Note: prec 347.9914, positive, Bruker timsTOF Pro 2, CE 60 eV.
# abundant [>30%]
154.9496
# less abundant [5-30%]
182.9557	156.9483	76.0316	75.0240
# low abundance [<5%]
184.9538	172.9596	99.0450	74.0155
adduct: [M+H]+
neutral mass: 346.9827
precursor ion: C12H15BrNO4S+
fragments: 154.9496 C6H4Br+; 76.0316 C6H4+; 75.0240 C6H3+
formula: C12H14BrNO4S
rdbe: 6
groups: carboxylic acid; sulfonamide; benzene ring; aryl bromide
smiles: OC(=O)C1CC(N(C)S(=O)(=O)c2ccc(Br)cc2)C1
